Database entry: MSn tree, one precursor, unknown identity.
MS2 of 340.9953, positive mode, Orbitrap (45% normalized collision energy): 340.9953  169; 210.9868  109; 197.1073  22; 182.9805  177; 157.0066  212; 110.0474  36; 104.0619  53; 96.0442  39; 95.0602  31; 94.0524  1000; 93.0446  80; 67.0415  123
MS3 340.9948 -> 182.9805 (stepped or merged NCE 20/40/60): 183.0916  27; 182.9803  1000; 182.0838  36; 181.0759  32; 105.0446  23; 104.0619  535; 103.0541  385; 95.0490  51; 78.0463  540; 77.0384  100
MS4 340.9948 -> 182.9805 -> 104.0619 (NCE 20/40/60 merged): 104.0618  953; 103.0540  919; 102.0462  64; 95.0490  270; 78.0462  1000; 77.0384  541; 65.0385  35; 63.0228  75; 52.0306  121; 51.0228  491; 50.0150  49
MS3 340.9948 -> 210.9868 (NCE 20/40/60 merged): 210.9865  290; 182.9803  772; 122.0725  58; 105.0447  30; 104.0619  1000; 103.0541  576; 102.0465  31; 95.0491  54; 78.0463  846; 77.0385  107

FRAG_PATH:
C13H14BrN2O2S+ -(C5H6N2O2S)-> C8H8Br+ -(Br)-> C8H8+
Question: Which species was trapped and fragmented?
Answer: [M+H]+
Question: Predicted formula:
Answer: C13H13BrN2O2S
Question: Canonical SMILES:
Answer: c1c(C)c(C)cc(S(=O)(=O)Nc2ccncc2)c1Br
